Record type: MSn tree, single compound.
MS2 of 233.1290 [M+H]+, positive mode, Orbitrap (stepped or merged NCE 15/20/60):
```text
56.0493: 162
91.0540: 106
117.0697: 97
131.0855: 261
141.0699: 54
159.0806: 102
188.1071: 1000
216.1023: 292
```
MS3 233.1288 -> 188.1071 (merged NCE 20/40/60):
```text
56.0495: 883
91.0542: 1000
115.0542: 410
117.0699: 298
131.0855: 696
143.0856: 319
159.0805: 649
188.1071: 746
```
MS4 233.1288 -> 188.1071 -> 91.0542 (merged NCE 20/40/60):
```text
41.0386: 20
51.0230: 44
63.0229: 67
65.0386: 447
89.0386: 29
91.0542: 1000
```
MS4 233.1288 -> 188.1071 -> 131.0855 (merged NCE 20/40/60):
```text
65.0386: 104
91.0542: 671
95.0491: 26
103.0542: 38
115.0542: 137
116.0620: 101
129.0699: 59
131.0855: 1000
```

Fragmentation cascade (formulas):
C13H17N2O2+ -(CH3NO)-> C12H14NO+ -(C5H7NO)-> C7H7+
C13H17N2O2+ -(CH3NO)-> C12H14NO+ -(C2H3NO)-> C10H11+
1. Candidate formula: C13H16N2O2
2. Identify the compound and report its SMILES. CC1C(c2ccccc2)CC(=O)N1CC(N)=O
3. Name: E1R
